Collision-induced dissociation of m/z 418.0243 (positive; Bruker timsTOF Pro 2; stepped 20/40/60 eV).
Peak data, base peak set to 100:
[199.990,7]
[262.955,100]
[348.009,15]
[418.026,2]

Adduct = [M+H]+
Precursor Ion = C16H12ClF3N3O3S+
Formula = C16H11ClF3N3O3S
Groups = amide; benzene ring; morpholine; thiophene; trifluoromethyl; aryl chloride
Smiles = O=C(c1sc2cc(C(F)(F)F)ccc2c1Cl)N1CCOCC1c1ncon1
